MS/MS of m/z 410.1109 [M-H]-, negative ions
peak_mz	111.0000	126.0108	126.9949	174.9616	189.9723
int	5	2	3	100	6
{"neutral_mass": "411.1184", "formula": "C19H23ClFN3O2S", "smiles": "CN1CCN(C(CNS(=O)(=O)c2ccc(Cl)cc2)c2ccc(F)cc2)CC1", "instrument": "Orbitrap ID-X", "collision_energy": "NCE 60%"}
